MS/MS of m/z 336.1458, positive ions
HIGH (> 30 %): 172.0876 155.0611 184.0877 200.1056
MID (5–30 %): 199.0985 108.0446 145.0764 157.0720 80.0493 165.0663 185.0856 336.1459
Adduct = [M+H]+
Formula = C18H17N5O2
Rdbe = 13
Smiles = O=C(c1cnc(C2CC2)o1)N1CCc2nc[nH]c2C1c1cccnc1
Instrument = Bruker timsTOF Pro 2
Collision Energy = 40 eV
Ccs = 185.3
